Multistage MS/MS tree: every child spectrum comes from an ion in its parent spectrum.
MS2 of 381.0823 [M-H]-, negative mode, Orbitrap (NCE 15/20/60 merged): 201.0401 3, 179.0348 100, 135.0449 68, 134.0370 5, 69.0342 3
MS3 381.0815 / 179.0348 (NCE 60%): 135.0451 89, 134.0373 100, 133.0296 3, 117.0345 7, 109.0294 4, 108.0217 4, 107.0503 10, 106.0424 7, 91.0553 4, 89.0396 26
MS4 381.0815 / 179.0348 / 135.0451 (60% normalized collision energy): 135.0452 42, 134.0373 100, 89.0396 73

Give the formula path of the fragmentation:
C17H17O10-, minus C8H10O6 gives C9H7O4-, minus CO2 gives C8H7O2-
Formula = C17H18O10
Smiles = c1c(C=CC(=O)OC2C(O)C=C(C(=O)O)OC2C(O)CO)ccc(O)c1O
